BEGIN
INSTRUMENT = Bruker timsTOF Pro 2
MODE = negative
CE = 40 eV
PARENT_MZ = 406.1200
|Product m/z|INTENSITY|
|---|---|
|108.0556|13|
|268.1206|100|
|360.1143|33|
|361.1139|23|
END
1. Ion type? [M+HCOO]-
2. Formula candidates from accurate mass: C16H19N5O3S (+2.6 ppm), C11H19F4N5O2S (+6.2 ppm), C17H20N3O4P (+7.4 ppm); 87 CHNOPSFCl formulas within 10 ppm
3. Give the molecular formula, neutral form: C16H19N5O3S
4. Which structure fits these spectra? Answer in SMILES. O=C(NCc1nnc2n1CCC2)c1cccc(N2CCCS2(=O)=O)c1
